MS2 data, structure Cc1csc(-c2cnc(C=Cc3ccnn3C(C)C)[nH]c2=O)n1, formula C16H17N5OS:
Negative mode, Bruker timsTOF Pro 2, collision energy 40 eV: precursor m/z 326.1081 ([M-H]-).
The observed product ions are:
1) 90.034; 7 C6H4N-
2) 118.040; 14
3) 133.041; 6
4) 184.052; 17
5) 206.038; 4 C9H8N3OS-
6) 212.058; 50
7) 254.104; 71
8) 256.054; 6
9) 257.050; 7
10) 284.061; 100 C13H10N5OS-
11) 296.061; 8 C14H10N5OS-
12) 326.107; 32 C16H16N5OS-
CCS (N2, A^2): 199.7
